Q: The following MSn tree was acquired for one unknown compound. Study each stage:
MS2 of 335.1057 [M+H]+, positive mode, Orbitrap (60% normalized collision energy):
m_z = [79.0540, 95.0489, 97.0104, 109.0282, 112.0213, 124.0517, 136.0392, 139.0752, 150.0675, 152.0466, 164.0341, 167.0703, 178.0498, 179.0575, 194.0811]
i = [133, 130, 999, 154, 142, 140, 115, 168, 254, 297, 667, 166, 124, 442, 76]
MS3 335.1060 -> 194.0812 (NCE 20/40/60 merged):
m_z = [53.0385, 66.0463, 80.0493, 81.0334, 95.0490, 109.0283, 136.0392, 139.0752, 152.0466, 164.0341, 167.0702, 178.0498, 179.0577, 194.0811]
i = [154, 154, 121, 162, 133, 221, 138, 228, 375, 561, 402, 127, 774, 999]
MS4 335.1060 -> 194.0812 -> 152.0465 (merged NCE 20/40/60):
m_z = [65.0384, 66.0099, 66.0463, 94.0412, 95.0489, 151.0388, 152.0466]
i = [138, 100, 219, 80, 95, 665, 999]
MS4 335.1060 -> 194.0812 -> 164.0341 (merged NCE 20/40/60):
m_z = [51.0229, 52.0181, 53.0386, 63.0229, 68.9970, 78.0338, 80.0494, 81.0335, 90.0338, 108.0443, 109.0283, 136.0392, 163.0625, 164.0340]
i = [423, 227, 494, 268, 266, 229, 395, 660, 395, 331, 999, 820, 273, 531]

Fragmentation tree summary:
C16H19N2O4S+ -(C6H7NOS)-> C10H12NO3+ -(C2H4N)-> C8H8O3+
C16H19N2O4S+ -(C6H7NOS)-> C10H12NO3+ -(C2H6)-> C8H6NO3+
1. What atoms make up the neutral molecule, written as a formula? C16H18N2O4S
2. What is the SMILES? COc1cc(OC)c(OC)cc1C=NNC(=O)Cc1cccs1
